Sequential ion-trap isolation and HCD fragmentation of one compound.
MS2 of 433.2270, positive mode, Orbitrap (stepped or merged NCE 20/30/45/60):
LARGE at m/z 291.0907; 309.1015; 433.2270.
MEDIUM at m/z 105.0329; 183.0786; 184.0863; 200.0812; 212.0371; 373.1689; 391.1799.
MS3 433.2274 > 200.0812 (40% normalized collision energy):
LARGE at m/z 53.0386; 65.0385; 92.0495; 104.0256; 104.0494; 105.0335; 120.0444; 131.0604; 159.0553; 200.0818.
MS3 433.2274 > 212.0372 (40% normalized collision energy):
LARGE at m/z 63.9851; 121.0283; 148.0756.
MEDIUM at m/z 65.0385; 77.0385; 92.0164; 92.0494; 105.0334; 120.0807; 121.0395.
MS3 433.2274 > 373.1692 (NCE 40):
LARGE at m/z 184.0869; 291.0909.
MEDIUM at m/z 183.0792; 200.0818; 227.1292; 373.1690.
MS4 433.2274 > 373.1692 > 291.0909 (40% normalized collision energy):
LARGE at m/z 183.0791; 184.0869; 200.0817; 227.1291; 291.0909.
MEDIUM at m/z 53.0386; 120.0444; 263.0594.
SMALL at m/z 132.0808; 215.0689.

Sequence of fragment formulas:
C22H33N4O3S+ -(C11H23NO2S)-> C11H10N3O+
C22H33N4O3S+ -(C13H23N3)-> C9H10NO3S+
C22H33N4O3S+ -(C3H8O)-> C19H25N4O2S+ -(C6H10)-> C13H15N4O2S+
{"adduct": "[M+H]+", "formula": "C22H32N4O3S", "smiles": "CCN(C1CCCCC1)S(=O)(=O)c1ccc(C(=O)Nc2cc(C)nn2C(C)C)cc1"}
